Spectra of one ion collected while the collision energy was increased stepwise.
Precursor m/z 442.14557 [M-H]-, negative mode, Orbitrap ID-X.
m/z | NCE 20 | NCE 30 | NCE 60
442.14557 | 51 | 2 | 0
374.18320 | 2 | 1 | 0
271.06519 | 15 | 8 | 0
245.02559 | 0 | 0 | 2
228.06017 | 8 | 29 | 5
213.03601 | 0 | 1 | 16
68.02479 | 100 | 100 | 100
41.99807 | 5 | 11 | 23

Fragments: 271.06519 C13H11N4OS-; 228.06017 C12H10N3S-; 68.02479 C2H2N3-; 41.99807 CNO-
Formula: C23H21N7OS
Smiles: Cc1nn(C)c2nc(-c3cccs3)cc(C(=O)NCc3ccccc3Cn3cncn3)c12
